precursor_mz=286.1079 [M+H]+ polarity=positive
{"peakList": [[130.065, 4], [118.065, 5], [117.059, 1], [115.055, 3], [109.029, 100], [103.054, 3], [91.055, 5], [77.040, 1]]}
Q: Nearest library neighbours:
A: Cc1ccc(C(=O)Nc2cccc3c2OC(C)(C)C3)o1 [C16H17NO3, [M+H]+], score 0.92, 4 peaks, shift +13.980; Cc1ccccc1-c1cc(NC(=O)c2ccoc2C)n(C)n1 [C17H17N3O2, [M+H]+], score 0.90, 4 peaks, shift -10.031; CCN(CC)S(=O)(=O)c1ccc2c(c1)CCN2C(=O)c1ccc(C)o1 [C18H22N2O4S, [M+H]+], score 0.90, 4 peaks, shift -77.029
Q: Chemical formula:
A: C16H15NO4
Q: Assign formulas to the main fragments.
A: 130.065 C9H8N+, 118.065 C8H8N+, 109.029 C6H5O2+, 91.055 C7H7+
Q: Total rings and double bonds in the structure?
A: 10
Q: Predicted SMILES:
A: Cc1ccc(C(=O)N2CC(CC(=O)O)c3ccccc32)o1
Q: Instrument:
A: Bruker timsTOF Pro 2
Q: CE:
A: 60 eV
Q: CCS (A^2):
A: 162.1
